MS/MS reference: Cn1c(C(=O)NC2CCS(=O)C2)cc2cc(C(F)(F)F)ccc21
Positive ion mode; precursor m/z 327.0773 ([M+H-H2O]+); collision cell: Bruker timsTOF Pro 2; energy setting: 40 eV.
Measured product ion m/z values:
(226.048;100)
(157.027;36)
(153.103;24)
(151.087;23)
(198.053;7)
(123.056;3)
(120.094;3)
(123.069;3)
(109.044;2)
(150.054;2)
(150.058;2)
(109.047;2)
Ion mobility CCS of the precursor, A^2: 172.2
